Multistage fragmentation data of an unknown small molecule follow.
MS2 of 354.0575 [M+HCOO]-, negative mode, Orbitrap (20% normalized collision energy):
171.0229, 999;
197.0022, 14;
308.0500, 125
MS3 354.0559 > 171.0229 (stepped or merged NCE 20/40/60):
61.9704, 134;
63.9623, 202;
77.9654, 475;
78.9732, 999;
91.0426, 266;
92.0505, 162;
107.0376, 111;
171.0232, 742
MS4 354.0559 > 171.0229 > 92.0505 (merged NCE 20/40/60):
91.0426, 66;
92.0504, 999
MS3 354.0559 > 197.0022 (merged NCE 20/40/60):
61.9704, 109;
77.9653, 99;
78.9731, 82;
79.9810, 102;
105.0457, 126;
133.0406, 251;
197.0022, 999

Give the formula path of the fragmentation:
C14H13FN3O5S- -(C8H6FNO3)-> C6H7N2O2S- -(HNO2S)-> C6H6N-
C14H13FN3O5S- -(C7H8FNO2)-> C7H5N2O3S-
FORMULA	C13H12FN3O3S
SMILES	NS(=O)(=O)c1ccc(NC(=O)Nc2ccc(F)cc2)cc1
